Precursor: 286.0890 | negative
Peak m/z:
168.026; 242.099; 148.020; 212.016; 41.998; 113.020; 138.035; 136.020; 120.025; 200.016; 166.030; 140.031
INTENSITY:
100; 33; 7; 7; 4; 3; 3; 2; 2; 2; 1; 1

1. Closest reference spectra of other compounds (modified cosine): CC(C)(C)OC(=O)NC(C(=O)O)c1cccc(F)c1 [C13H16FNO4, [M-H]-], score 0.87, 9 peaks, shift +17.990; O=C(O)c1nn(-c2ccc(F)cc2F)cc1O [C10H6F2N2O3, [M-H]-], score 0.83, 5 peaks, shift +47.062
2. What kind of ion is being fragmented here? [M-H]-
3. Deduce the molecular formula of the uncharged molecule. C13H15F2NO4
4. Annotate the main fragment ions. 242.099 C12H14F2NO2-; 41.998 CNO-
5. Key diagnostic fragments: 41.998 = cyanate
6. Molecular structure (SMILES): CC(C)(C)OC(=O)NC(C(=O)O)c1ccc(F)cc1F
7. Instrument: Orbitrap ID-X
8. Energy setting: 15% (normalized)
